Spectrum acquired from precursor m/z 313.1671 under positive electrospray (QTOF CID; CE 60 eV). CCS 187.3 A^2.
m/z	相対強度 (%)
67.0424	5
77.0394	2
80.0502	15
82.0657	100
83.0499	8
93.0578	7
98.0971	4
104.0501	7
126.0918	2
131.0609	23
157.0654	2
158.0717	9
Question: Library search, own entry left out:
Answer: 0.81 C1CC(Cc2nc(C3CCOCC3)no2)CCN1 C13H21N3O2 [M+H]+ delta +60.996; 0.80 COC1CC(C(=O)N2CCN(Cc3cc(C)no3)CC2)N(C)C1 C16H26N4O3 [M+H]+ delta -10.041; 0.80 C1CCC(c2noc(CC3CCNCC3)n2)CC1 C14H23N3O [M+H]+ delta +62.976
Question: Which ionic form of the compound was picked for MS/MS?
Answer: [M+H]+
Question: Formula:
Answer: C17H20N4O2
Question: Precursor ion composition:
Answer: C17H21N4O2+
Question: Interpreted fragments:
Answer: 158.0717 C9H8N3+, 104.0501 C7H6N+, 83.0499 C5H7O+, 82.0657 C5H8N+, 80.0502 C5H6N+
Question: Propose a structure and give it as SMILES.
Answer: O=C(CC1CCNCC1)Nc1ccc(Oc2cnccn2)cc1
